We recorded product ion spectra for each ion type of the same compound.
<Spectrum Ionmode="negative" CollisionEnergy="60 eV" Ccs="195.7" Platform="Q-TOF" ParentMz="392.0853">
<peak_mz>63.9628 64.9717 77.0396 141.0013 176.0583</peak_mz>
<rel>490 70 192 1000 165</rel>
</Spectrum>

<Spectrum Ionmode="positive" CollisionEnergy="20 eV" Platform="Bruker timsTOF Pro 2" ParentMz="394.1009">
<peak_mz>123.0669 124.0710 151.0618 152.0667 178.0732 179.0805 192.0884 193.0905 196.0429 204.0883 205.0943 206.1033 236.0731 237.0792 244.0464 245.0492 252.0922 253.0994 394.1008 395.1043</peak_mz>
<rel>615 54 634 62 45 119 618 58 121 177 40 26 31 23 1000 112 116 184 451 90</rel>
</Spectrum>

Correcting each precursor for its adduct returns 393.0926 from 392.0853 as [M-H]-, 393.0936 from 394.1009 as [M+H]+.
Which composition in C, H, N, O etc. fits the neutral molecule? C16H19N5O3S2
Which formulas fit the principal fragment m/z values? from the [M-H]- precursor, 176.0583 C7H6N5O-; 141.0013 C6H5O2S-; 77.0396 C6H5-; 64.9717 HO2S-; 63.9628 O2S-
Please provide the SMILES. CSCCC(NS(=O)(=O)c1ccccc1)c1nc(-c2ccn(C)n2)no1
